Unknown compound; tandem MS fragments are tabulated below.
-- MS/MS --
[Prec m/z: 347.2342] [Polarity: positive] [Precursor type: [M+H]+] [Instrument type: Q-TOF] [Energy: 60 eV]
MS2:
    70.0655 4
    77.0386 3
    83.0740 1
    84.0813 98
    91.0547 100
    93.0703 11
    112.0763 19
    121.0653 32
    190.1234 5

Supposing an [M+H]+ ion, M works out to 347.2342 - 1.0073 = 346.2269 Da.
There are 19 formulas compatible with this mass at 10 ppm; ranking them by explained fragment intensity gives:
C18H27FN6 -3.5 ppm, 100%
C20H30N2O3 +3.7 ppm, 100%
C13H30N8OS +1.7 ppm, 98%
Fragment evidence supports C20H30N2O3 and C18H27FN6 equally; accepted formula C20H30N2O3 at +3.7 ppm with RDBE 7.
Interpreting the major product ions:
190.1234 C12H16NO+, loss of C8H15NO2
121.0653 C8H9O+, loss of C12H22N2O2
112.0763 C6H10NO+, loss of C14H21NO2
93.0703 C7H9+, loss of C13H22N2O3
91.0547 C7H7+, loss of C13H24N2O3; benzyl/tropylium
84.0813 C5H10N+, loss of C15H21NO3
70.0655 C4H8N+, loss of C16H23NO3; pyrrolinium (proline/pyrrolidine immonium)
For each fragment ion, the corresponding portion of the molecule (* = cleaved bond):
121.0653 *COc1ccccc1C*
112.0763 *CC(=O)N1CCCC1
91.0547 *Cc1ccccc1*
70.0655 *N1CCCC1
Output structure c1cccc(OCC(=O)N2CCCC2)c1CNCC1(O)CCCCC1, formula C20H30N2O3.
